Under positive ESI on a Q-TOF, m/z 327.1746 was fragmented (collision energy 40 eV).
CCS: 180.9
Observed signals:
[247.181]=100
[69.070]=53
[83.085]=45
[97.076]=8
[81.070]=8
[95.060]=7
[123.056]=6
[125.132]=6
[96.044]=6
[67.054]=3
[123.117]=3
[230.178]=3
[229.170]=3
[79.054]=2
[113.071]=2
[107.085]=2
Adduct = [M+H]+
Neutral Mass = 326.1664
Precursor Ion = C16H27N2O3S+
Fragments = 247.181 C15H23N2O+; 83.085 C6H11+; 69.070 C5H9+
Formula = C16H26N2O3S
Rdbe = 5
Smiles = CC(C)C1CCC(c2nc(C3(S(C)(=O)=O)CCC3)no2)CC1
